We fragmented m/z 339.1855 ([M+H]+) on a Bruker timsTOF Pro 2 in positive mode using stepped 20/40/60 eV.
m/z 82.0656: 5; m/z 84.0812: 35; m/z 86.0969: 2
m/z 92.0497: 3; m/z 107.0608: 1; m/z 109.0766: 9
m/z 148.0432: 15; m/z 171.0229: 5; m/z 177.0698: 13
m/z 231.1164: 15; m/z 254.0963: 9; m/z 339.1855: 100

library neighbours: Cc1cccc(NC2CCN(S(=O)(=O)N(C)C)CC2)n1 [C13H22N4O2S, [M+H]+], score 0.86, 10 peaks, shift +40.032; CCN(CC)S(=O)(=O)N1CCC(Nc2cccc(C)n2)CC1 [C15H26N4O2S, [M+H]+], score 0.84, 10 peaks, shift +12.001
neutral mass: 338.1776
formula: C16H26N4O2S
diagnostic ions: 84.0812 = tetrahydropyridinium (piperidine type)
rdbe: 6
smiles: Cc1cccc(NC2CCN(S(=O)(=O)N3CCCCC3)CC2)n1
